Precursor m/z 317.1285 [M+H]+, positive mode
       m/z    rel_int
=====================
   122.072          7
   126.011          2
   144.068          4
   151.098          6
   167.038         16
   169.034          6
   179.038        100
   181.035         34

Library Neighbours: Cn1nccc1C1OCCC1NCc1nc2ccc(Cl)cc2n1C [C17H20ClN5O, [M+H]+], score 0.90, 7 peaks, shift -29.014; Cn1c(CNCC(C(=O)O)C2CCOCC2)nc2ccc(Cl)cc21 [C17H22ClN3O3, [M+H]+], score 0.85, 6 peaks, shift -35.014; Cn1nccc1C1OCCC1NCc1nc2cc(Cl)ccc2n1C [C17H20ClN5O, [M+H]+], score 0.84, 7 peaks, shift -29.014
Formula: C15H17ClN6
Fragments: 179.038 C9H8ClN2+, 167.038 C8H8ClN2+, 151.098 C7H11N4+, 144.068 C9H8N2+, 122.072 C6H8N3+
Smiles: Cn1c(CNC2CCc3ncnn3C2)nc2cc(Cl)ccc21
Instrument: Bruker timsTOF Pro 2
Collision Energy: 40 eV
Ccs: 169.3
